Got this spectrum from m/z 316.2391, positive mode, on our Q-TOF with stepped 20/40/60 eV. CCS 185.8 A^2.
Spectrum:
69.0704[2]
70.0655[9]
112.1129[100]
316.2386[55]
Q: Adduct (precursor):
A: [M+H]+
Q: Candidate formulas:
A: C16H30FN3O2 (-1.2 ppm), C19H29N3O (+2.4 ppm), C12H26FN9 (+7.3 ppm); 8 CHNOPSFCl formulas within 10 ppm
Q: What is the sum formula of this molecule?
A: C19H29N3O
Q: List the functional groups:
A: amide, tertiary amine, pyridine, piperidine
Q: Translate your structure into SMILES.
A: CC1CCN(CC(=O)N2CCC(Cc3cccnc3)CC2)CC1
